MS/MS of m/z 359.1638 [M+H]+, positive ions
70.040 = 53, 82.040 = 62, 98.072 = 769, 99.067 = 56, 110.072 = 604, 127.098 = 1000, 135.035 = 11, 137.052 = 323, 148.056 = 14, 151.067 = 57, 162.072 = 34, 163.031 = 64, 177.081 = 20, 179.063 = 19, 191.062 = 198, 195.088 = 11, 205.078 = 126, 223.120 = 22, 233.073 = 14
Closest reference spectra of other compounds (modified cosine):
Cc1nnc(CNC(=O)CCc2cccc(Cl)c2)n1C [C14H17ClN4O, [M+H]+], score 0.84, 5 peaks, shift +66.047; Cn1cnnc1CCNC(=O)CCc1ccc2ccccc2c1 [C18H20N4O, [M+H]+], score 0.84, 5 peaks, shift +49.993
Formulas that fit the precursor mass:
C15H32FO2PS2 (0.0 ppm), C16H24ClFN4O2 (-1.8 ppm), C17H19FN6O2 (+3.3 ppm); 74 CHNOPSFCl formulas within 10 ppm
What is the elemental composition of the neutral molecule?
C17H19FN6O2
Ion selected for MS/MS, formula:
C17H20FN6O2+
Key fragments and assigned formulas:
127.098 C5H11N4+; 110.072 C5H8N3+; 98.072 C4H8N3+
Assigned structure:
CCn1cnnc1CNC(=O)CCCc1nc(-c2ccc(F)cc2)no1
MS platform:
Bruker timsTOF Pro 2
CE:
40 eV
Collision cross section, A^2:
180.2
